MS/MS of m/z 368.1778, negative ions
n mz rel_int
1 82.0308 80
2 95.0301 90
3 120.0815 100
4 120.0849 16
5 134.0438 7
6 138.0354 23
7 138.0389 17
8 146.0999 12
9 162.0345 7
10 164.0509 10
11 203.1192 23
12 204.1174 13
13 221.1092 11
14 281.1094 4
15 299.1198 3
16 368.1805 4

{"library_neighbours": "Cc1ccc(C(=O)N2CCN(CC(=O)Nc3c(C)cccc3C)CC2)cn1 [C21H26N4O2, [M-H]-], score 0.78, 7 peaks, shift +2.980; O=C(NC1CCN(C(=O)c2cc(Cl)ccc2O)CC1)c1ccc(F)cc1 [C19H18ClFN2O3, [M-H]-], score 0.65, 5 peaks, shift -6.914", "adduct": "[M-H]-", "neutral_mass": "369.1853", "formula": "C21H24FN3O2", "rdbe": "11", "name": "N-(3,4-dimethylphenyl)-2-[4-(4-fluorobenzoyl)piperazin-1-yl]acetamide", "smiles": "Cc1ccc(NC(=O)CN2CCN(C(=O)c3ccc(F)cc3)CC2)cc1C", "instrument": "Bruker timsTOF Pro 2", "collision_energy": "40 eV", "ccs": "199.8"}
